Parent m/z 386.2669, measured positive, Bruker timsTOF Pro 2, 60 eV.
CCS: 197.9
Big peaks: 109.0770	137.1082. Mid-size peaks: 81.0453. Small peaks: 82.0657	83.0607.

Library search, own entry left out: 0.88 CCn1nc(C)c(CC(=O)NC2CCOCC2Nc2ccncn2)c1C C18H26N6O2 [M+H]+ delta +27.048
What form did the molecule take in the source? [M+H]+
Based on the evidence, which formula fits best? C20H31N7O
Annotate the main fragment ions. 137.1082 C8H13N2+, 109.0770 C6H9N2+, 81.0453 C4H5N2+
Report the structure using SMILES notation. CCc1c(CNC2CCN(c3nc(C(=O)NC)nc(C)c3C)C2)cnn1CC
